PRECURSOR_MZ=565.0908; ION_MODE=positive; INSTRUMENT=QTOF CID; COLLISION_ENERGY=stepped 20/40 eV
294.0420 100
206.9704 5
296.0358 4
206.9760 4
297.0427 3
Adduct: [2M+Na]+
Formula: C11H13NO5S
